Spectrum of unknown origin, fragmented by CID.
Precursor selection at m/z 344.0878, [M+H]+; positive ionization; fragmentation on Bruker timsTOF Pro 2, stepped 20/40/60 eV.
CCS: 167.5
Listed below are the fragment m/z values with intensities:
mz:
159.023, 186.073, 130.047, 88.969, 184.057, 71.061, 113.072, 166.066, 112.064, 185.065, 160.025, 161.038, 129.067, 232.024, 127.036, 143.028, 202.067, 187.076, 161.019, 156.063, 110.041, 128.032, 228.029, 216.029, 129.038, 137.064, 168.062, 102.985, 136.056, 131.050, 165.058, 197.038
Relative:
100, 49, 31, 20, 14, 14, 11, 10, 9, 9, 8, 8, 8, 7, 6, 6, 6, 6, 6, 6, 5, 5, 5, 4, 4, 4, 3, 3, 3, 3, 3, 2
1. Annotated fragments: 186.073 C9H10F2NO+; 184.057 C9H8F2NO+; 130.047 C6H6F2N+
2. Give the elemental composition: C14H15F2N3O3S
3. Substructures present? amide; benzene ring; aryl fluoride
4. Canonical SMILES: CCc1noc(CS(=O)C(C)C(=O)Nc2c(F)cccc2F)n1
